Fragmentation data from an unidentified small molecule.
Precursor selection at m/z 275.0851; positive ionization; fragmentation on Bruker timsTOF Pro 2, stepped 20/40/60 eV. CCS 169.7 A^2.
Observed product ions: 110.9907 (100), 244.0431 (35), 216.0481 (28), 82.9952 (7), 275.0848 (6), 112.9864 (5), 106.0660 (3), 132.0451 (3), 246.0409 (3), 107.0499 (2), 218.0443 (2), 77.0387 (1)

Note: [M+H]+ assumed; M = 275.0851 - 1.0073 = 274.0778 Da.
41 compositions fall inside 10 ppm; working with C14H14N2O2S (+0.8 ppm; RDBE 9).
Going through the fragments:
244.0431 C13H10NO2S+, loss of methylamine (CH5N)
216.0481 C12H10NOS+, loss of C2H5NO
110.9907 C5H3OS+, loss of C9H12N2O
106.0660 C7H8N+, loss of C7H7NO2S
82.9952 C4H3S+, loss of C10H12N2O2
Fragment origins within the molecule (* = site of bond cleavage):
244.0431 *C(=O)Cc1ccc(NC(=O)c2cccs2)cc1
216.0481 *Cc1ccc(NC(=O)c2cccs2)cc1
110.9907 *C(=O)c1cccs1
106.0660 *Cc1ccc(N*)cc1
Spectrum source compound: CNC(=O)Cc1ccc(NC(=O)c2cccs2)cc1, C14H14N2O2S.
